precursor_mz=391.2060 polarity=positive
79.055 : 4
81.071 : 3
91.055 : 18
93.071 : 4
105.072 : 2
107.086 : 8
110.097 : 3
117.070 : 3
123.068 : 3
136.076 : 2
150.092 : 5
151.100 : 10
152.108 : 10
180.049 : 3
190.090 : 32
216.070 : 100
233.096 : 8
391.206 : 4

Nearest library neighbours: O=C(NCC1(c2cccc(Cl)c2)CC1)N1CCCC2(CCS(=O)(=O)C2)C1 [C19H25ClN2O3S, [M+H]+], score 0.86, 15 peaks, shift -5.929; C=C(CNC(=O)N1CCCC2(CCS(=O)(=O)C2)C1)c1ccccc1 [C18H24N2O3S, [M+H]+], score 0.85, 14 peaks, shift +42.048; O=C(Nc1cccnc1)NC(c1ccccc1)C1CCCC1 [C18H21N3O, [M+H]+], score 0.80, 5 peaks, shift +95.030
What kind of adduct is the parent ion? [M+H]+
Formula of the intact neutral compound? C21H30N2O3S
How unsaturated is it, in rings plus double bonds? 8
Give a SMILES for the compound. O=C(NC1CCC(c2ccccc2)CC1)N1CCCC2(CCS(=O)(=O)C2)C1
Which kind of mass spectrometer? Bruker timsTOF Pro 2
Energy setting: 40 eV
Collision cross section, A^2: 201.0
